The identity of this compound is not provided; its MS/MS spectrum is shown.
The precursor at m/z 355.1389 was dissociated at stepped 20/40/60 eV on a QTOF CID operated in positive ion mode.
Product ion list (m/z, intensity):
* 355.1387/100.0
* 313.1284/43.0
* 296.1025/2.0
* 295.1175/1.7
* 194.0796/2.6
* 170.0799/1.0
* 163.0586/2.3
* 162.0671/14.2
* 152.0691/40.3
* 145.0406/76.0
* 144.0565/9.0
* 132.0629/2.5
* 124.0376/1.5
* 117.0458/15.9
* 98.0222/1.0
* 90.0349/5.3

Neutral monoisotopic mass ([M+H]+): 355.1389 - 1.0073 = 354.1316 Da
Of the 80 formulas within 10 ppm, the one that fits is C16H17F3N4O2 (+3.6 ppm, RDBE 9).
The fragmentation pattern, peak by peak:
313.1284 C14H16F3N4O+, loss of ketene (C2H2O)
152.0691 C6H9F3N+, loss of C10H9N3O2
Structure: CC(=O)N1CC(NC(=O)c2cn3ccccc3n2)CCC1C(F)(F)F (C16H17F3N4O2).
